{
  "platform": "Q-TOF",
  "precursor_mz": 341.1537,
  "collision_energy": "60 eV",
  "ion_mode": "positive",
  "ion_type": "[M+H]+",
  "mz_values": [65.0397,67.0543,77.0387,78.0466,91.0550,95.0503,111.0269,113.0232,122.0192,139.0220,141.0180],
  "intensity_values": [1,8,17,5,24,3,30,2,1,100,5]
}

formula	C16H24N2O4S
smiles	CCCNC(=O)C(C)NC(=O)CCS(=O)(=O)c1ccc(C)cc1
